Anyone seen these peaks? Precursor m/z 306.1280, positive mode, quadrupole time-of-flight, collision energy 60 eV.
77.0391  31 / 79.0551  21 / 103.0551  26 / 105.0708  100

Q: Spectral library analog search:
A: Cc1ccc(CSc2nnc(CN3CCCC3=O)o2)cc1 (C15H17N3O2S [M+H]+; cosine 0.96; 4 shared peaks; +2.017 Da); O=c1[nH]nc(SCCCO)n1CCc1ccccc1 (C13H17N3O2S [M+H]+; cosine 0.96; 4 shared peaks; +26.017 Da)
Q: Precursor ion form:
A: [M+H]+
Q: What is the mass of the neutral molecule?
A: 305.1198
Q: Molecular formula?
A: C15H19N3O2S
Q: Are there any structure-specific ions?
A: 77.0391 = phenyl
Q: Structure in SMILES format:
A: c1(C)ccccc1CSc1n[nH]c(=O)n1CC1CCCO1
Q: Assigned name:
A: 3-{[(2-methylphenyl)methyl]sulfanyl}-4-[(oxolan-2-yl)methyl]-4,5-dihydro-1H-1,2,4-triazol-5-one
